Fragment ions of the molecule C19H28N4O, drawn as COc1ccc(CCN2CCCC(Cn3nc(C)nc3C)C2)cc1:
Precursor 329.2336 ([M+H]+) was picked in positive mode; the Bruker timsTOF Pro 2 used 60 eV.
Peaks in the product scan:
>30% | 77.0387 [C6H5+], 79.0543 [C6H7+], 103.0545 [C8H7+], 105.0702 [C8H9+], 120.0572 [C6H6N3+], 135.0806 [C9H11O+]
5-30% | 91.0546 [C7H7+], 119.0493 [C8H7O+]
<5% | 92.0636 [C7H8+]
